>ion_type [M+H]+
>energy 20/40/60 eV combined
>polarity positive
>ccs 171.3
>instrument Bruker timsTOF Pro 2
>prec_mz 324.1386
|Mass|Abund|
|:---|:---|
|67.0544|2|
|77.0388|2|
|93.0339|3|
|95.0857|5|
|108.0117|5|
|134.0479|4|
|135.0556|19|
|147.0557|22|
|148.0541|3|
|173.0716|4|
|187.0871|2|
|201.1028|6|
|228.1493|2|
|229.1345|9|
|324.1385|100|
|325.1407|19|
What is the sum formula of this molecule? C15H21N3O3S. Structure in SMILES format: CS(=O)(=O)NCCC1CCCCN1c1nc2ccccc2o1.
